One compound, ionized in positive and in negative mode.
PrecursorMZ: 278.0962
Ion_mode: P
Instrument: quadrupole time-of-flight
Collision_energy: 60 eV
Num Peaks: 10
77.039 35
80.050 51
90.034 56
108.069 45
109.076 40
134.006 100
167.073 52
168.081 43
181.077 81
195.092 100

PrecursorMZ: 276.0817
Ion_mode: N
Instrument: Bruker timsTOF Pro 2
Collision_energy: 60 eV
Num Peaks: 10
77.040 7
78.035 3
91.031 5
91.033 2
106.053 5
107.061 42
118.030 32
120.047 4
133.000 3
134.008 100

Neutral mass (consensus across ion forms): 277.0889 from 278.0962 as [M+H]+, 277.0890 from 276.0817 as [M-H]-
Formula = C13H15N3O2S
Fragments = from the [M+H]+ precursor, 109.076 C6H9N2+; 108.069 C6H8N2+; 90.034 C6H4N+; 80.050 C5H6N+; 77.039 C6H5+
Smiles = Cc1ccncc1NS(=O)(=O)c1ccccc1CN
